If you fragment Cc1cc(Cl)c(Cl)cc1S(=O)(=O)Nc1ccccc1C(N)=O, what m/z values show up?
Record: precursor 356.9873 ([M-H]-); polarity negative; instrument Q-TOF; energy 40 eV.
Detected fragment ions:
abundant [over 30%]: 204.9293,313.9828,356.9889. less abundant [5 to 30%]: 92.0512,117.0455,135.0559,157.9694,158.9779,174.9720,176.9334,221.9314,222.9396,248.0052,250.0204,275.0152,338.9782. low abundance [up to 5%]: 134.0482,175.9272,191.9204,237.9510.
CCS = 172.5
